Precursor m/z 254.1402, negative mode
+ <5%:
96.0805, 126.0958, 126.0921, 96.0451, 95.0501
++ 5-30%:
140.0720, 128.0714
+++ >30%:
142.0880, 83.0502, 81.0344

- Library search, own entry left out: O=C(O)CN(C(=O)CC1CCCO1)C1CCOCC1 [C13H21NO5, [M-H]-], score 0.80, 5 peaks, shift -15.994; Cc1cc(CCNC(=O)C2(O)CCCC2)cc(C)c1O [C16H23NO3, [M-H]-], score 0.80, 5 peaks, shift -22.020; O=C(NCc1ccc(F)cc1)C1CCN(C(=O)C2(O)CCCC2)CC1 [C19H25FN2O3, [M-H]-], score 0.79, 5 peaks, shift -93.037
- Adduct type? [M-H]-
- Formula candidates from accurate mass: C13H21NO4 (+1.6 ppm), C11H23F2NOS (+2.5 ppm), C10H22FNO5 (-2.8 ppm), C14H17N5 (-3.6 ppm); 8 CHNOPSFCl formulas within 10 ppm
- Proposed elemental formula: C13H21NO4
- rdbe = 4
- Annotation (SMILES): OC(=O)CC1CCN(C(=O)C2(O)CCCC2)CC1
- Which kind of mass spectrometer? Bruker timsTOF Pro 2
- Energy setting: 40 eV
- CCS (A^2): 164.2
